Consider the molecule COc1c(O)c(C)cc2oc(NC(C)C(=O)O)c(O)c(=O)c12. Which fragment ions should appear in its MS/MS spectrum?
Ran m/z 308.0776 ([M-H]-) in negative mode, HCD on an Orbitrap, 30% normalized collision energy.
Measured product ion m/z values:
strong (>30%): 114.019 178.027 [C9H6O4-] 193.050 [C10H9O4-]
medium (5-30%): 41.998 [CNO-] 206.058 [C11H10O4-] 249.063 [C12H11NO5-]
